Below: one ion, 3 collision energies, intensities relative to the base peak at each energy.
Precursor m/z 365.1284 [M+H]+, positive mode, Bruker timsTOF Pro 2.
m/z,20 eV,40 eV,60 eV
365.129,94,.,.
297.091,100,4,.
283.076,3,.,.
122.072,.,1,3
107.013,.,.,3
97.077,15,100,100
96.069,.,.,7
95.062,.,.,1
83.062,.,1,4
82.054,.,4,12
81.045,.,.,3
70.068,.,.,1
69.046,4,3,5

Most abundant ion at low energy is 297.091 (C13H17N2O4S+); at high energy it is 97.077 (C5H9N2+).
- Top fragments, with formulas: 297.091 C13H17N2O4S+, 97.077 C5H9N2+, 82.054 C4H6N2+
- Write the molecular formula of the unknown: C16H20N4O4S
- 2D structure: CN1CCN(S(=O)(=O)c2cccc3c2OCCO3)CC1c1ncc[nH]1
